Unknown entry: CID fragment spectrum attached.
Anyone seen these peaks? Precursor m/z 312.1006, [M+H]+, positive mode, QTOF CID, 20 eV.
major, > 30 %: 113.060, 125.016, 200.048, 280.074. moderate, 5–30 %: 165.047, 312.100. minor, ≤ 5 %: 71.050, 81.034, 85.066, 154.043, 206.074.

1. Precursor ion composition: C15H19ClNO4+
2. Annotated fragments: 280.074 C14H15ClNO3+; 200.048 C9H11ClNO2+; 154.043 C8H9ClN+; 125.016 C7H6Cl+; 113.060 C6H9O2+; 85.066 C5H9O+; 81.034 C5H5O+
3. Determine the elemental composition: C15H18ClNO4
4. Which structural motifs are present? carboxylic acid; amide; methoxy; benzene ring; aryl chloride
5. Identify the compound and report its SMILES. COC1CC(C(=O)N(CC(=O)O)Cc2ccc(Cl)cc2)C1
6. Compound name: 2-{N-[(4-chlorophenyl)methyl]-1-(3-methoxycyclobutyl)formamido}acetic acid
